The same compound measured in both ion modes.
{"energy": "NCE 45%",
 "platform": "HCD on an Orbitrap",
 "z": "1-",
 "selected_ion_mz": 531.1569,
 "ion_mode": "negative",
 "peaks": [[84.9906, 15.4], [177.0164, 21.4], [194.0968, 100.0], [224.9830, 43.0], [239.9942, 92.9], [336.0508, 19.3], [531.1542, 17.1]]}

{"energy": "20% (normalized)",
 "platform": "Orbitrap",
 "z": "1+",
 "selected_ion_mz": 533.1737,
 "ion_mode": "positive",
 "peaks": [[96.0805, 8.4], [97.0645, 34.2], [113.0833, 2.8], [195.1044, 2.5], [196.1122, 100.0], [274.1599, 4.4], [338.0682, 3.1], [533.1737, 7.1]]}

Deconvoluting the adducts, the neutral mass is 532.1642 from 531.1569 as [M-H]-, 532.1664 from 533.1737 as [M+H]+.
FORMULA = C27H27F3N2O4S
FRAGMENTS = from the [M-H]- precursor, 239.9942 C10H4F2NO2S-; 194.0968 C14H12N-; 84.9906 CF3O-
SMILES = O=S(=O)(NC1CCCC(N2c3ccccc3CCc3ccccc32)C1O)c1ccc(OC(F)(F)F)cc1
NAME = SMAP-2
